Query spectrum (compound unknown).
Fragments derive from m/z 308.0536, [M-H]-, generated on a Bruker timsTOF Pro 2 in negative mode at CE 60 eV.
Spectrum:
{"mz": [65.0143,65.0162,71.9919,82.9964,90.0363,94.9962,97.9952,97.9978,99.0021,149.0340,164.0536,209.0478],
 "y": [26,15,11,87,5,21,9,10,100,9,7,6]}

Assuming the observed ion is [M-H]-, M is 308.0536 + 1.0073 = 309.0609 Da.
Of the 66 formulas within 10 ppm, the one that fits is C13H15N3O2S2 (+1.0 ppm, RDBE 8).
Explaining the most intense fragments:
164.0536 C9H10NS-, loss of C4H4N2O2S
99.0021 C3H3N2S-, loss of C10H11NO2S
97.9952 C3H2N2S-, loss of C10H12NO2S
94.9962 C5H3S-, loss of C8H11N3O2S
82.9964 C4H3S-, loss of C9H11N3O2S
Observed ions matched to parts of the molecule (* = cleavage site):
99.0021 *Nc1nccs1
97.9952 *Nc1nccs1
82.9964 *c1cccs1
Taken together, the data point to CC(C)C(NC(=O)c1cccs1)C(=O)Nc1nccs1 (C13H15N3O2S2).
Chiral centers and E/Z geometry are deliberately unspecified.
